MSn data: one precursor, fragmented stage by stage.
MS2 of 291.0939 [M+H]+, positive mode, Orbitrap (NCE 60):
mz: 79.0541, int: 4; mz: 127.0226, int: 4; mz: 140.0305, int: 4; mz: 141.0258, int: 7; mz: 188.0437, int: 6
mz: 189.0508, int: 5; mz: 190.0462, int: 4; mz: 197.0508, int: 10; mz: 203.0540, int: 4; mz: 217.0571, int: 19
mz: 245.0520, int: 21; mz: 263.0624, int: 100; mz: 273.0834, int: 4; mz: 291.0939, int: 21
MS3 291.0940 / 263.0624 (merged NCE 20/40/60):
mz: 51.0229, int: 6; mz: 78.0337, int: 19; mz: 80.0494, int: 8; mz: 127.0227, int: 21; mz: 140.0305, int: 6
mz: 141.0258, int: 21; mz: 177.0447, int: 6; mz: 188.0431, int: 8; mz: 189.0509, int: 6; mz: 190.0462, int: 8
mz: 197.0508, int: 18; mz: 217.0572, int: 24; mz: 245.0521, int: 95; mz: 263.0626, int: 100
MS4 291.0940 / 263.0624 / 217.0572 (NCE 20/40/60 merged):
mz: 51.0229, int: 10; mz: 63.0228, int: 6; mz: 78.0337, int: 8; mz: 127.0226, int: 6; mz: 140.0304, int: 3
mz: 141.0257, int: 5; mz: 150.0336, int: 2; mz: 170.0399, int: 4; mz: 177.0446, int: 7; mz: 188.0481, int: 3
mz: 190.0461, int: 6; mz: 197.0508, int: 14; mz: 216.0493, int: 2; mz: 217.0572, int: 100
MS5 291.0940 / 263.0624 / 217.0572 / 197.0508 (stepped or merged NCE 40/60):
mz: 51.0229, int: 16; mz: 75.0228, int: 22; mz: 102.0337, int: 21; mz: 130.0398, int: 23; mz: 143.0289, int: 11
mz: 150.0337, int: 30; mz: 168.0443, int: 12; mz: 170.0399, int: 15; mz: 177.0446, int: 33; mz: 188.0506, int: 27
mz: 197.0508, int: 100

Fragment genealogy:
C15H13F2N2O2+, minus C2H4 gives C13H9F2N2O2+, minus CH2O2 gives C12H7F2N2+, minus FH gives C12H6FN2+
FORMULA: C15H12F2N2O2
SMILES: O=C(O)c1nn(-c2ccc(F)cc2F)c2c1C1CCC2C1
